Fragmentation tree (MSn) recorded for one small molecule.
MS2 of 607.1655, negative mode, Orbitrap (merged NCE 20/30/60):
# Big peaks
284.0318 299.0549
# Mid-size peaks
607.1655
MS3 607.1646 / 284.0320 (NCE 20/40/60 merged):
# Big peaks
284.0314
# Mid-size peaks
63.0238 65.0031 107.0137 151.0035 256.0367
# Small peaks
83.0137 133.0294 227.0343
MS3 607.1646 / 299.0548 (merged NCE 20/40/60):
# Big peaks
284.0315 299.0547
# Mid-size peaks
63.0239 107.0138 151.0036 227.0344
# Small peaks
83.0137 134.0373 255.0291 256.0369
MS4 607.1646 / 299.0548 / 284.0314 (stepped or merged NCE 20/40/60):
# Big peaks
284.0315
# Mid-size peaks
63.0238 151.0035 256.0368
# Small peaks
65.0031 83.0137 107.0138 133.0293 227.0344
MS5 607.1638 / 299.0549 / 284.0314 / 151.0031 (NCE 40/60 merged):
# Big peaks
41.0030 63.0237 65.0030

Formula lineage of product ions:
C28H31O15-, minus C13H23O9 gives C15H8O6-
C28H31O15-, minus C12H20O9 gives C16H11O6-, minus CH3 gives C15H8O6-
1. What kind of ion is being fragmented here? [M-H]-
2. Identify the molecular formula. C28H32O15
3. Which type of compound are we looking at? Flavonoids / Flavonoid glycosides
4. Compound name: diosmin
5. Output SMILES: COc1ccc(-c2cc(=O)c3c(O)cc(OC4OC(COC5OC(C)C(O)C(O)C5O)C(O)C(O)C4O)cc3o2)cc1O
